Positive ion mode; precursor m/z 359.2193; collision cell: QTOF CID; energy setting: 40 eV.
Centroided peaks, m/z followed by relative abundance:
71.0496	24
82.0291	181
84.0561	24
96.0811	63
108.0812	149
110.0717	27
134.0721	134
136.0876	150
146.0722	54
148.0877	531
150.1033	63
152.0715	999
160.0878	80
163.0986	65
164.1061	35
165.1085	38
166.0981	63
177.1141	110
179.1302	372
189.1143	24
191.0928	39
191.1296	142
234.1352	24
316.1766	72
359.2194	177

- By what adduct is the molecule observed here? [M+H]+
- Empirical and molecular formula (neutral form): C18H26N6O2
- Substructures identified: amide, tertiary amine, pyrrolidine
- Identify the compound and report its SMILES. C1(c2nnc(C)[nH]2)CN(C)CC12CN(C(=O)c1c(C)noc1CCC)C2
